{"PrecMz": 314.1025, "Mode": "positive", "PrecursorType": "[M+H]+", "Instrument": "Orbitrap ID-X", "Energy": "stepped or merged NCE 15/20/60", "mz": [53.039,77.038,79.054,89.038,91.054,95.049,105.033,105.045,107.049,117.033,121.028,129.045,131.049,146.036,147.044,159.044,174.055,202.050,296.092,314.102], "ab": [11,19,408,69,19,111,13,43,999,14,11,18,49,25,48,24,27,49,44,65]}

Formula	C17H15NO5
Smiles	O=C(NCCC(O)c1ccco1)c1cc(=O)c2ccccc2o1
